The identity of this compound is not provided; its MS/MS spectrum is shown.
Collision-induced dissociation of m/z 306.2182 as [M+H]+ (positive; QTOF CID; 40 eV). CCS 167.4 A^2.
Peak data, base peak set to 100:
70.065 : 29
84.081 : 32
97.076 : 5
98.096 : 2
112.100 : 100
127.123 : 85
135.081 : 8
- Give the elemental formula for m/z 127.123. C7H15N2+
- Formula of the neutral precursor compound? C17H27N3O2
- Substructure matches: amide; methoxy; tertiary amine; benzene ring; piperazine
- Enter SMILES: c1(CCNC(=O)CN2CCN(C)CC2C)cccc(OC)c1
